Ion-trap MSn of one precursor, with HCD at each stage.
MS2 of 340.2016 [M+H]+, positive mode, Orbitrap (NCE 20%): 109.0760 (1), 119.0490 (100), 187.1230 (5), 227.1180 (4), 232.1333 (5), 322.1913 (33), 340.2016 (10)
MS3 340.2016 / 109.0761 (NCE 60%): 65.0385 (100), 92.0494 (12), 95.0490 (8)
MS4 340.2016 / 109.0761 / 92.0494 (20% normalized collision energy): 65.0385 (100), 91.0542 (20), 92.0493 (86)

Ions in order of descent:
C20H26N3O2+, minus C14H17NO2 gives C6H9N2+, minus H3N gives C6H6N+
Question: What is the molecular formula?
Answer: C20H25N3O2
Question: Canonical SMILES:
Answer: Cc1ccc(C(=O)NCCCCCC(=O)Nc2ccccc2N)cc1
